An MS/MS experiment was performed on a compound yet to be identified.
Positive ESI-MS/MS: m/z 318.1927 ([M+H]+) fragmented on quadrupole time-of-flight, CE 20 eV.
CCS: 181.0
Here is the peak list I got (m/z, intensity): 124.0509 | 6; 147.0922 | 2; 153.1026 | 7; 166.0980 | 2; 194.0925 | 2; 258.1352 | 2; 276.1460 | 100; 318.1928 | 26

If [M+H]+ is correct, the neutral compound is 318.1927 - 1.0073 = 317.1854 Da.
Mass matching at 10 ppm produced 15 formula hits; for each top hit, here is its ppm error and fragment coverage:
C16H23N5O2 +0.8 ppm, 100%
C11H24ClN9 +3.5 ppm, 99%
C14H28N3O3P -4.4 ppm, 97%
C14H22F3N5 +8.5 ppm, 100%
C14H22F3N5 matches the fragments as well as C16H23N5O2; still, the formula is C16H23N5O2 (+0.8 ppm, RDBE 8).
Going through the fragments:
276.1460 C13H18N5O2+, loss of propene (C3H6)
153.1026 C8H13N2O+, loss of C8H11N3O
124.0509 C5H6N3O+, loss of C11H18N2O
The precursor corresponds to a C16H23N5O2 species with structure CC(C)Oc1nccnc1N1CC(CO)C(c2cnn(C)c2)C1.
